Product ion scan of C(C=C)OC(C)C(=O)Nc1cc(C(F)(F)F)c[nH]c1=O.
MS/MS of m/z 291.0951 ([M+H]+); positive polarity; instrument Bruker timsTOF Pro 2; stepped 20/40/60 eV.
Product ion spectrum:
mz,intensity
85.0657,12
114.0157,4
137.0510,4
141.0265,29
150.0407,7
157.0580,4
178.0353,21
179.0431,90
189.0276,11
205.0589,100
219.0743,16
233.0536,17
CCS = 161.0
